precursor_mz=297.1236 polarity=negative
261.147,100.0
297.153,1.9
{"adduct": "[M+Cl]-", "formula": "C12H18N6O", "fragments": "261.147 C12H17N6O-", "smiles": "CC(Nc1ncnc2nc[nH]c12)C(=O)NC(C)(C)C", "instrument": "Orbitrap ID-X", "collision_energy": "NCE 20%"}
